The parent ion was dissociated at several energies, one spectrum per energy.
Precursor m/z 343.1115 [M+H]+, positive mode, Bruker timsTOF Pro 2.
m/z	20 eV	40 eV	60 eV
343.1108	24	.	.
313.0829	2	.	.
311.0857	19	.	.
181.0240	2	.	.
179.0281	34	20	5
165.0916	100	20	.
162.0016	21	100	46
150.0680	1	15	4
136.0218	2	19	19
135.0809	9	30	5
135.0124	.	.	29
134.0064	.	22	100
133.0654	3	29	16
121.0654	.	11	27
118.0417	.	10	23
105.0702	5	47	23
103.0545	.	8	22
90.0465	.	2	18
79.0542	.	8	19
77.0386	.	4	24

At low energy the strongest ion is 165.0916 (C10H13O2+), but at high energy 134.0064 (C7H4NS+) outgrows it.
{"fragments": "311.0857 C17H15N2O2S+, 179.0281 C8H7N2OS+, 165.0916 C10H13O2+, 162.0016 C8H4NOS+, 150.0680 C9H10O2+, 136.0218 C7H6NS+, 135.0809 C9H11O+, 134.0064 C7H4NS+", "formula": "C18H18N2O3S", "smiles": "COCC(NC(=O)c1ccc2ncsc2c1)c1cccc(OC)c1"}
